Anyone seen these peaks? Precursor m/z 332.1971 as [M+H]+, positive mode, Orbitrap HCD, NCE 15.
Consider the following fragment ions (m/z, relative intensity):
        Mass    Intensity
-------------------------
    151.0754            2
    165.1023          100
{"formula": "C18H25N3O3", "fragments": "165.1023 C9H13N2O+", "smiles": "COc1ccc(OC)c(CNC2CCCc3c2cnn3CCO)c1"}
